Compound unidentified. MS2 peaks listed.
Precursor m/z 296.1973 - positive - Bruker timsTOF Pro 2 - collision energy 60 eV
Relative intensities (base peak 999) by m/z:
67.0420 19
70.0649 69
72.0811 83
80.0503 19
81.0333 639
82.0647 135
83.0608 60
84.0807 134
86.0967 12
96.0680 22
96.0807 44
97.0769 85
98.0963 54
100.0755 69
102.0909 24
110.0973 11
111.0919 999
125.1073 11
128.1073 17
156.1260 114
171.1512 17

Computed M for [M+H]+: 296.1973 - 1.0073 = 295.1900
14 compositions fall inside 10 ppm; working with C15H25N3O3 (+1.5 ppm; RDBE 5).
Peak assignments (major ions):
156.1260 C8H16N2O+, loss of C7H10NO2
111.0919 C6H11N2+, loss of C9H15NO3
100.0755 C5H10NO+, loss of C10H16N2O2
97.0769 C5H9N2+, loss of C10H17NO3
84.0807 C5H10N+, loss of C10H16N2O3
82.0647 C5H8N+, loss of C10H18N2O3
81.0333 C5H5O+, loss of C10H21N3O2
72.0811 C4H10N+, loss of C11H16N2O3
70.0649 C4H8N+, loss of C11H18N2O3
Structural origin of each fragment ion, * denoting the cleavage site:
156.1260 *N1CCN(CC(C)O)C(C)C1
97.0769 *N1CCN(*)C(C)C1
81.0333 *Cc1ccco1
We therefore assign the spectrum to CC(O)CN1CCN(CC(=O)NCc2ccco2)CC1C, a compound of formula C15H25N3O3.
